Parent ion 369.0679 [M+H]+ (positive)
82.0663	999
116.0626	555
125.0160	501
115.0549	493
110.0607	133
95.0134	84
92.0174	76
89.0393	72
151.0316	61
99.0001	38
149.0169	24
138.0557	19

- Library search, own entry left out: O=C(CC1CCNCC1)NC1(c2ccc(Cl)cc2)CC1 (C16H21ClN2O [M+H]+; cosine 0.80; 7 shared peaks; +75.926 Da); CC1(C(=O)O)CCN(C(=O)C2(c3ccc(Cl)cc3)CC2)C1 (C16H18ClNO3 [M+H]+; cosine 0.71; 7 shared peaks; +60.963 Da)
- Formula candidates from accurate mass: C16H17ClN2O4S (+2.4 ppm), C14H8N8O5 (-3.1 ppm), C12H15F2N2O7P (+5.8 ppm); 173 CHNOPSFCl formulas within 10 ppm
- Anyone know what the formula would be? C16H17ClN2O4S
- Structure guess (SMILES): CN(C)S(=O)(=O)c1ccc(C(=O)NC2CC2c2ccc(Cl)cc2)o1
- Instrument: Bruker timsTOF Pro 2
- Energy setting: 60 eV
- CCS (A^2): 193.7
